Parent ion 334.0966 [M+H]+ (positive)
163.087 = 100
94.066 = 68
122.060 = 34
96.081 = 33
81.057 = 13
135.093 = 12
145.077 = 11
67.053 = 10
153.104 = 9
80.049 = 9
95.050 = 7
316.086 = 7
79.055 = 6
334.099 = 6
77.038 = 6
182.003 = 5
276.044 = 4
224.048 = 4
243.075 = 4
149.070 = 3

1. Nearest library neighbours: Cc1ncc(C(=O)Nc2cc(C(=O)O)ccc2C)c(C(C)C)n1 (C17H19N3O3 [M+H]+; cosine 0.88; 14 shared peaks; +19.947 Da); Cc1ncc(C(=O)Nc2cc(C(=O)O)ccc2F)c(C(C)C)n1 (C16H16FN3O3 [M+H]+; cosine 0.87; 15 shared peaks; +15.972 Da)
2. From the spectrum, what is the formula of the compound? C16H16ClN3O3
3. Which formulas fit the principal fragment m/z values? 163.087 C9H11N2O+; 145.077 C9H9N2+; 122.060 C7H8NO+; 95.050 C6H7O+; 94.066 C6H8N+
4. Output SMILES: Cc1ncc(C(=O)Nc2ccc(Cl)c(C(=O)O)c2)c(C(C)C)n1
5. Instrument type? Bruker timsTOF Pro 2
6. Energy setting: 40 eV
7. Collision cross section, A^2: 173.8
